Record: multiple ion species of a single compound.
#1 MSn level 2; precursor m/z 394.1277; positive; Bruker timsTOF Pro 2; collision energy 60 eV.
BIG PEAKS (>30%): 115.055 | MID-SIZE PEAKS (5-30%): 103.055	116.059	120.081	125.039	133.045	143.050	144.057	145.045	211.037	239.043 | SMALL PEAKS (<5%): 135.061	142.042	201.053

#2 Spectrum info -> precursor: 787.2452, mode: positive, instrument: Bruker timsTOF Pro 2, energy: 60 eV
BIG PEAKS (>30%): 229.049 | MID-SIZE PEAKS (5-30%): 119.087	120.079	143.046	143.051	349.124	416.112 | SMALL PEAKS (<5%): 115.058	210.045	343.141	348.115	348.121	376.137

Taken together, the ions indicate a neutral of 393.1204 from 394.1277 as [M+H]+; 393.1190 from 787.2452 as [2M+H]+.
Question: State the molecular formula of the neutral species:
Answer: C20H18F3NO4
Question: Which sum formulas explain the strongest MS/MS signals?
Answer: from the [2M+H]+ precursor, 229.049 C13H9O4+, 120.079 C8H10N+
Question: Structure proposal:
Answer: O=C(O)C(CNC(=O)C1CC1c1ccccc1OC(F)(F)F)c1ccccc1
